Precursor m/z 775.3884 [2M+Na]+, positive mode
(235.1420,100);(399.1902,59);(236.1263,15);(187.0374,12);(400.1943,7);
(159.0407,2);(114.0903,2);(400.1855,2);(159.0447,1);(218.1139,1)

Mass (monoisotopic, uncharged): 376.1998
Which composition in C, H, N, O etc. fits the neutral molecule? C20H28N2O5
Ion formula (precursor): C40H56N4NaO10+
Which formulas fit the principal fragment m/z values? 399.1902 C20H28N2NaO5+; 235.1420 C11H20N2NaO2+; 187.0374 C9H8NaO3+
Propose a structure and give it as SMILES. C(=O)(N1CCCC(C(=O)NC(C(=O)O)c2ccc(OC)cc2)C1)C(C)(C)C
MS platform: Bruker timsTOF Pro 2
Which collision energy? 60 eV
CCS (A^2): 281.4
